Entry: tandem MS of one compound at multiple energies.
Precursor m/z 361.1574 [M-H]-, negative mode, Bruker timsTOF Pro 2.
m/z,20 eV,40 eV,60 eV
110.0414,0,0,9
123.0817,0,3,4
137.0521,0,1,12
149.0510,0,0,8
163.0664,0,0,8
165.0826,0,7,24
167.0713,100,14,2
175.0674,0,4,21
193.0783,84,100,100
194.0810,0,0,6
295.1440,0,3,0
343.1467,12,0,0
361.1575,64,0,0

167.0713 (C9H11O3-) rules the low-energy spectrum, and 193.0783 (C10H10FN2O-) rules the high-energy one.
- Fragment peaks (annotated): 343.1467 C19H20FN2O3-, 193.0783 C10H10FN2O-, 175.0674 C10H8FN2-, 167.0713 C9H11O3-, 165.0826 C9H10FN2-, 137.0521 C7H6FN2-
- Molecular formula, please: C19H23FN2O4
- Tentative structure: O=C(CC1(C(=O)O)CCCCC1)Nc1cc(N2CCCC2=O)ccc1F
